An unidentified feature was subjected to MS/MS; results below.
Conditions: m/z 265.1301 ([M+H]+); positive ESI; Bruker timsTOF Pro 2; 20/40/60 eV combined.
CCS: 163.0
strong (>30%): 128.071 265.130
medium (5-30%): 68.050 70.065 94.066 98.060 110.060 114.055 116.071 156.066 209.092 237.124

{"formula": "C12H16N4O3", "smiles": "O=C(O)C1CCN(C(=O)Cn2cc(C3CC3)nn2)C1"}
